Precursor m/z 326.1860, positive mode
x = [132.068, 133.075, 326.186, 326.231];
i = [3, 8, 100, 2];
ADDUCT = [M+H]+
CANDIDATE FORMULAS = C19H23N3O2 (-0.9 ppm), C11H27N5O4S (+1.1 ppm), C12H23N9S (-3.0 ppm), C13H29Cl2N5 (-3.9 ppm); 13 CHNOPSFCl formulas within 5 ppm
FORMULA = C19H23N3O2
NAME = 2-[4-(propan-2-yl)phenoxy]-N-[1-(pyridin-2-yl)azetidin-3-yl]acetamide
SMILES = CC(C)c1ccc(OCC(=O)NC2CN(c3ccccn3)C2)cc1
INSTRUMENT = Orbitrap ID-X
COLLISION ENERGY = NCE 20%
